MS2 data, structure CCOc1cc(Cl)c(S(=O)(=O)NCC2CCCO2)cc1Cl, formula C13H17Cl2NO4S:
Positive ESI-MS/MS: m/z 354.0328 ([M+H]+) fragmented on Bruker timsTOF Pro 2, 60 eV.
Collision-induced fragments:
{"productMz": [132.961,176.951,148.956,96.984,72.984,125.015,160.956,140.974],
 "intensity": [100,36,28,26,15,14,13,11]}
